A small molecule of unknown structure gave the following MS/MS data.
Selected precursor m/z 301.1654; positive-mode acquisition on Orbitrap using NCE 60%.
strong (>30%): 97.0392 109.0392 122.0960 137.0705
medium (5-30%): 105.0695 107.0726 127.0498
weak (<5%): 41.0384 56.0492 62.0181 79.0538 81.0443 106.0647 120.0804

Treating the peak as [M+H]+ leaves a neutral of 301.1654 - 1.0073 = 300.1581 Da.
Tolerance 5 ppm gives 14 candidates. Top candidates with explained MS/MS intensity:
C11H21ClN8 +1.2 ppm, 28%
C16H20N4O2 -1.7 ppm, 100%
C9H17FN10O +3.5 ppm, 96%
C9H20N10S -4.0 ppm, 29%
Scoring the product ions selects C16H20N4O2 (mass error -1.7 ppm, RDBE 9).
Interpretation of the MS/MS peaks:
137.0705 C7H9N2O+, loss of C9H12N2O
122.0960 C8H12N+, loss of C8H9N3O2
109.0392 C5H5N2O+, loss of C11H16N2O
107.0726 C7H9N+, loss of C9H12N3O2
105.0695 C8H9+, loss of C8H12N4O2
97.0392 C4H5N2O+, loss of C12H16N2O
81.0443 C4H5N2+, loss of C12H16N2O2
Pieces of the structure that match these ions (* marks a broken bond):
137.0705 *CCCn1ncccc1=O
122.0960 *Nc1ccc(C)cc1C
109.0392 *Cn1ncccc1=O
105.0695 *c1ccc(C)cc1C
What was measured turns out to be Cc1ccc(NC(=O)NCCCn2ncccc2=O)c(C)c1, i.e. C16H20N4O2.
